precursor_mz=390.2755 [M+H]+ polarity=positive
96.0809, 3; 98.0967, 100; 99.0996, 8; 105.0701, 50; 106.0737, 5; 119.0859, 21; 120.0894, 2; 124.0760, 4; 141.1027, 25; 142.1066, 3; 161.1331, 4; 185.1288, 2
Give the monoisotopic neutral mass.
389.2678
Best-fit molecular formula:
C22H35N3O3
Fragment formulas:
161.1331 C12H17+, 141.1027 C7H13N2O+, 124.0760 C7H10NO+, 105.0701 C8H9+, 98.0967 C6H12N+
Substructure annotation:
carboxylic acid, tertiary amine, urea, benzene ring
Connectivity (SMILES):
Cc1ccccc1C(NC(=O)N1CCCC(N(C)CC(=O)O)CC1)C(C)(C)C
Library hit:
2-[(1-{[2,2-dimethyl-1-(2-methylphenyl)propyl]carbamoyl}azepan-4-yl)(methyl)amino]acetic acid
Instrument:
Bruker timsTOF Pro 2
Energy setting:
40 eV
CCS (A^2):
197.2
